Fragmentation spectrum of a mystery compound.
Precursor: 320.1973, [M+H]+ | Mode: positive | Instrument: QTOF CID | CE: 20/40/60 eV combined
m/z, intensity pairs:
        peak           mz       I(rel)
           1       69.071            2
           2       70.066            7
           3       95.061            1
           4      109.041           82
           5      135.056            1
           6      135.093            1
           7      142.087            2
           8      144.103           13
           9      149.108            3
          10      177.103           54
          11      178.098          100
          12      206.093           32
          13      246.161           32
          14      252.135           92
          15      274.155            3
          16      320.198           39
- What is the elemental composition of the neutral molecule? C17H25N3O3
- In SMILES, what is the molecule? C(C)(C1CC1)n1nc(C(=O)N2CCCC2C(=O)OCC)cc1C
